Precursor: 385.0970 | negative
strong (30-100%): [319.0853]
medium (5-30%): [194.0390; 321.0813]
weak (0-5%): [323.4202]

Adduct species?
[M+HCOO]-
Anyone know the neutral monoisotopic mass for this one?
340.0990
Neutral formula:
C16H18ClFN2O3
Major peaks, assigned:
319.0853 C16H16ClN2O3-
Single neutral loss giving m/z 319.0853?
CH3FO2
Structure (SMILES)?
c1cc(Cl)cc(F)c1C(C)(C)C(=O)NCCN1C(=O)CCC1=O
Instrument:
Bruker timsTOF Pro 2
Collision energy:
20 eV
CCS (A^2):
181.3
